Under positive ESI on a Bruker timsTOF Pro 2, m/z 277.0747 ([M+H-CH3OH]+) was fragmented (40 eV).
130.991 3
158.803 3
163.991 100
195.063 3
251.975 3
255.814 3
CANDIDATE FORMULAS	C15H17ClN2O3 (+2.8 ppm), C8H19F2N2O6P (-4.0 ppm), C12H21Cl2F3O (+4.8 ppm), C18H13FN2O2 (-8.0 ppm); 56 CHNOPSFCl formulas within 10 ppm
FORMULA	C15H17ClN2O3
FRAGMENTS	163.991 C8H3ClNO+
SMILES	COCCC1COCCN1C(=O)c1cc(C#N)ccc1Cl
NAME	4-chloro-3-[3-(2-methoxyethyl)morpholine-4-carbonyl]benzonitrile
